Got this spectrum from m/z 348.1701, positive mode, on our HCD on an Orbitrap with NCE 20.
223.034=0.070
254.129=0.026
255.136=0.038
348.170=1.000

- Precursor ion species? [M+H]+
- Top-ranked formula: C21H21N3O2
- Can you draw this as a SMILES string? CC(Oc1ccccc1)C(=O)Nc1cccc(-c2cnc3n2CCC3)c1
